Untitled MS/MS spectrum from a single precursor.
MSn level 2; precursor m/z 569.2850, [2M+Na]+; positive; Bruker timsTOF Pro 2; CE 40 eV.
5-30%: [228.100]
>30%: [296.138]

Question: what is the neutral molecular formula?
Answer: C15H19N3O2
Question: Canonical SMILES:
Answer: CC(C)Oc1ccc(NC(=O)CCn2cccn2)cc1
Question: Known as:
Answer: N-[4-(propan-2-yloxy)phenyl]-3-(1H-pyrazol-1-yl)propanamide
